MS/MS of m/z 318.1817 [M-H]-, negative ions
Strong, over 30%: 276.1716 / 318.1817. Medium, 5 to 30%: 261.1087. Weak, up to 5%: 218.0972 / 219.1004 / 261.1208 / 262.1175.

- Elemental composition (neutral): C17H25N3O3
- Tentative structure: CC(=O)N1CCCC(C(=O)Nc2ccc(OCC(C)C)nc2)C1
- Instrument: Bruker timsTOF Pro 2
- CE: 20 eV
- Collision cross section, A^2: 211.2
